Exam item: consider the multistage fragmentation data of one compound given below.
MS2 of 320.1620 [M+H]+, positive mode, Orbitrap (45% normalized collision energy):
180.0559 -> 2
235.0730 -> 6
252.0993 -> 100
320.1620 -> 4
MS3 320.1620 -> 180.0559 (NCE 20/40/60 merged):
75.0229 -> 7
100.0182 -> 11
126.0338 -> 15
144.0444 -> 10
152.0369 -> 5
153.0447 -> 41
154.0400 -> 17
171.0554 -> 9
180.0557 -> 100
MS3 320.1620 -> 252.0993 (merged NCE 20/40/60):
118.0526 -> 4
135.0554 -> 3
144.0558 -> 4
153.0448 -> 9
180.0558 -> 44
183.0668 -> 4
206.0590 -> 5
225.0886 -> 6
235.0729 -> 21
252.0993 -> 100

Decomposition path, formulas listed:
C17H18N7+ -(C5H8)-> C12H10N7+
- Formula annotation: C17H17N7
- Ontology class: Pyridines and derivatives / Pyrazolylpyridines
- Best-matching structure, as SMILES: Nc1ncnc2c1c(-c1cnc3[nH]ccc3c1)nn2C1CCCC1
